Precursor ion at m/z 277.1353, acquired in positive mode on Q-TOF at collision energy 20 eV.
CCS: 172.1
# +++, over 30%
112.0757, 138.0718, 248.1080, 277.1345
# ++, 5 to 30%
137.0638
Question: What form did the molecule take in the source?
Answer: [M+H-H2O]+
Question: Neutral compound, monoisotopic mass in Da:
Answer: 294.1380
Question: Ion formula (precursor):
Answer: C15H18FN2O2+
Question: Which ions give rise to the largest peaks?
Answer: 248.1080 C14H15FNO2+; 138.0718 C8H9FN+; 137.0638 C8H8FN+; 112.0757 C6H10NO+
Question: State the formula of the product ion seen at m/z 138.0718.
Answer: C8H9FN+
Question: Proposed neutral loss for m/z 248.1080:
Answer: CH3N
Question: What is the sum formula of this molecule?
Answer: C15H19FN2O3
Question: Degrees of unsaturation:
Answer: 7
Question: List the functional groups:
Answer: amide, lactam, alcohol, benzene ring, aryl fluoride
Question: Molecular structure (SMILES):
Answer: CC1(C(=O)NCc2ccc(CO)c(F)c2)CCC(=O)NC1
